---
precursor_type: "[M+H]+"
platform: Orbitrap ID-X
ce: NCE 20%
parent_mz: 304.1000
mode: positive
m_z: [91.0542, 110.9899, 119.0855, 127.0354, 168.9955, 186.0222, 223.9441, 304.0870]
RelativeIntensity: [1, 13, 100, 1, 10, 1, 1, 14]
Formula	C16H17NO3S
Smiles	Cc1ccc(C(C)NC(=O)COC(=O)c2cccs2)cc1
